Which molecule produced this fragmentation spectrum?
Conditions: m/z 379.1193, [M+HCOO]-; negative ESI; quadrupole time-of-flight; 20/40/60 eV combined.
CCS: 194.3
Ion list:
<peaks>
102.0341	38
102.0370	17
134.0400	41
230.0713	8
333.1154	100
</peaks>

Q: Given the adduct [M+HCOO]-, what is the neutral mass? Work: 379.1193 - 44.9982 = 334.1211 Da.
Taking C19H15FN4O from the 74 candidates at 10 ppm (-5.7 ppm error, RDBE 14).
Annotated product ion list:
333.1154 C19H14FN4O-, loss of formic acid from the adduct (CH2O2)
102.0341 C7H4N-, loss of C13H12FN3O3
Annotation: c1cc(CCNC(=O)c2ccc(C#N)cc2)nn1-c1ccc(F)cc1, C19H15FN4O
